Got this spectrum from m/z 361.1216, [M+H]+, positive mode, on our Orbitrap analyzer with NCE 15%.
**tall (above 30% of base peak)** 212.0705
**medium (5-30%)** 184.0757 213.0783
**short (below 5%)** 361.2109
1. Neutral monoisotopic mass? 360.1144
2. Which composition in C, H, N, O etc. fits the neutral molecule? C18H20N2O4S
3. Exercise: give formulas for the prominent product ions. 213.0783 C13H11NO2+, 212.0705 C13H10NO2+, 184.0757 C12H10NO+
4. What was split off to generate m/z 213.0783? C5H10NO2S
5. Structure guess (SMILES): COc1cc2c(cc1NS(=O)(=O)N1CCCCC1)oc1ccccc12
